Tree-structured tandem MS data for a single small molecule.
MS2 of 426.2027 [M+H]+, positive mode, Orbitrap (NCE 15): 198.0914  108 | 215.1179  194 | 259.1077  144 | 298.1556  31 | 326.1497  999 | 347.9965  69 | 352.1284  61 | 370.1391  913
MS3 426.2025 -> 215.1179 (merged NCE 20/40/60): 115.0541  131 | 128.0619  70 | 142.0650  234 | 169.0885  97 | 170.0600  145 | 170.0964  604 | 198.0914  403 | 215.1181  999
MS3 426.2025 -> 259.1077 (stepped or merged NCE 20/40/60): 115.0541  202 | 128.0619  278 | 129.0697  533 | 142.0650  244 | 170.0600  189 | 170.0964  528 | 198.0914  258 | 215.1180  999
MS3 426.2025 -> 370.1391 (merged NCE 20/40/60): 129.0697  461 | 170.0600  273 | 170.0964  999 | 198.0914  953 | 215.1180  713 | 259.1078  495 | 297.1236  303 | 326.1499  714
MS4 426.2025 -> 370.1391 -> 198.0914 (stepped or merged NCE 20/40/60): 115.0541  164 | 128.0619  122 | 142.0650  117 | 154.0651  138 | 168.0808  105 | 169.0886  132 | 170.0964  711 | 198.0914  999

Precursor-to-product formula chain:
C23H28N3O5+ -(C10H13NO4)-> C13H15N2O+
C23H28N3O5+ -(C9H13NO2)-> C14H15N2O3+
C23H28N3O5+ -(C4H8)-> C19H20N3O5+ -(C6H8N2O4)-> C13H12NO+
{"formula": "C23H27N3O5", "smiles": "c1ccc(C#CCCCNC(=O)OC(C)(C)C)c2c1C(=O)N(C1CCC(=O)NC1=O)C2", "name": "tert-Butyl (5-(2-(2,6-dioxopiperidin-3-yl)-1-oxoisoindolin-4-yl)pent-4-yn-1-yl)carbamate"}
